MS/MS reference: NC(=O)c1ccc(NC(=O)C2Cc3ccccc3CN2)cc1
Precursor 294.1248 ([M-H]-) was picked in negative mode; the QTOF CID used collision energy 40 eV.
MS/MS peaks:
92.051 37 C6H6N-
117.046 10 C7H5N2-
135.056 100 C7H7N2O-
190.061 4 C9H8N3O2-
CCS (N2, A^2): 175.3
